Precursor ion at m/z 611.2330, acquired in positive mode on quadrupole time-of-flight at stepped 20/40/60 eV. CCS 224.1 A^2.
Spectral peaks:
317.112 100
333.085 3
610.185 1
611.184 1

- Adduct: [2M+Na]+
- Monoisotopic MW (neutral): 294.1216
- What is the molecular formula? C14H18N2O5
